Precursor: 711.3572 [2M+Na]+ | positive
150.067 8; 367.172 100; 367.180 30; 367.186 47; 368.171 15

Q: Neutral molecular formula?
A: C18H24N4O3
Q: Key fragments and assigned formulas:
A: 150.067 C7H8N3O+
Q: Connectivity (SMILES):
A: C1CCCC(CCC(=O)NCC(=O)Nc2ccc3[nH]c(=O)[nH]c3c2)C1
Q: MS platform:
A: Bruker timsTOF Pro 2
Q: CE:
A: 40 eV
Q: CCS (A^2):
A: 261.8
